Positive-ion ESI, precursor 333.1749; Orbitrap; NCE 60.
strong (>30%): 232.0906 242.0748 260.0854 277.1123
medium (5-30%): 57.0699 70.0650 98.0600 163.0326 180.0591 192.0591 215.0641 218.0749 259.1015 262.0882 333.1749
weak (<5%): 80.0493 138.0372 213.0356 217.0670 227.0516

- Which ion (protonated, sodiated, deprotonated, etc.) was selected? [M+H]+
- Candidate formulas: C9H26ClFN8S (+0.8 ppm), C11H23F3N4O4 (+1.5 ppm), C17H24N4OS (+1.6 ppm), C16H26ClFN2O2 (+2.8 ppm), C16H29ClN2OS (-3.9 ppm); 16 CHNOPSFCl formulas within 5 ppm
- What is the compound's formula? C17H24N4OS
- Fragment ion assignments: 277.1123 C13H17N4OS+; 260.0854 C13H14N3OS+; 242.0748 C13H12N3S+; 232.0906 C12H14N3S+; 57.0699 C4H9+
- Structure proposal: CC(C)(C)NC(=O)C1CCN(c2ncnc3sc(CC)cc23)C1
- What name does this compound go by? N-tert-butyl-1-{6-ethylthieno[2,3-d]pyrimidin-4-yl}pyrrolidine-3-carboxamide
